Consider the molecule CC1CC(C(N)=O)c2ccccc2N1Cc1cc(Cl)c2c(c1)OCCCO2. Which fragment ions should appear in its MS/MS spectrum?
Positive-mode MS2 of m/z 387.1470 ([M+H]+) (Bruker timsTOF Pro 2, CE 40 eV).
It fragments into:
Peak m/z   int        assignment
197.0368   999        C10H10ClO2+
169.0055   424        C8H6ClO2+
133.0652   64         C9H9O+
342.1264   56         C20H21ClNO2+
157.0055   47         C7H6ClO2+
105.0705   42         C8H9+
141.0107   33         C7H6ClO+
169.0423   26         C9H10ClO+
115.0547   21         C9H7+
Ion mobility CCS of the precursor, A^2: 190.9
